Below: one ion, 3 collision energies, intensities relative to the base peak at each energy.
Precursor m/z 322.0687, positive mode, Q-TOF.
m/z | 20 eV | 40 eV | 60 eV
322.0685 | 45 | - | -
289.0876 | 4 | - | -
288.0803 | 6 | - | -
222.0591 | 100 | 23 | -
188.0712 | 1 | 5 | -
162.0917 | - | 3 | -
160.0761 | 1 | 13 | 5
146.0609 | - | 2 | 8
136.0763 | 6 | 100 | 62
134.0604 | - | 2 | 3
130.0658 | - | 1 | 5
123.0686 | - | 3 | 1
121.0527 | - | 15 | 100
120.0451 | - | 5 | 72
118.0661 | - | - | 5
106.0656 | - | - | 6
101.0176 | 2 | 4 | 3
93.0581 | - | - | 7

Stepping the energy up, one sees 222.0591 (C11H12NO2S+) lose its lead to 121.0527 (C7H7NO+).
Determine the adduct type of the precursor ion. [M+H]+
Which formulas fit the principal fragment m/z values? 222.0591 C11H12NO2S+; 160.0761 C10H10NO+; 136.0763 C8H10NO+; 121.0527 C7H7NO+; 120.0451 C7H6NO+
Neutral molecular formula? C14H15N3O2S2
Elucidated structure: COc1ccccc1N1CCC(Sc2nnc(C)s2)C1=O
